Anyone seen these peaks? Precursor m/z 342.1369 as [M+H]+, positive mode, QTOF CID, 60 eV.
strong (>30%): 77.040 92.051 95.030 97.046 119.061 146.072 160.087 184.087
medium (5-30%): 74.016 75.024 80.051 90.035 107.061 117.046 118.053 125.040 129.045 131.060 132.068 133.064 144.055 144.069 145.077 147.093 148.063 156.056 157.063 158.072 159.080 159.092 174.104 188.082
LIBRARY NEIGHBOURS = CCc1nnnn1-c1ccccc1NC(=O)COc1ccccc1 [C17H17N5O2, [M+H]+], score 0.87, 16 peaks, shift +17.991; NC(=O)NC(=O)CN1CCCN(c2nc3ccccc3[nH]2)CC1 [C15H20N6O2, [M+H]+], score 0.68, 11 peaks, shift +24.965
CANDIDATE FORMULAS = C17H16FN5O2 (+2.4 ppm), C14H20ClF4N3 (+4.2 ppm), C13H22ClF2N3O3 (-6.3 ppm), C12H25ClN3O4P (+7.3 ppm); 54 CHNOPSFCl formulas within 10 ppm
FORMULA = C17H16FN5O2
SMILES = CCc1nnnn1-c1ccccc1NC(=O)COc1ccccc1F
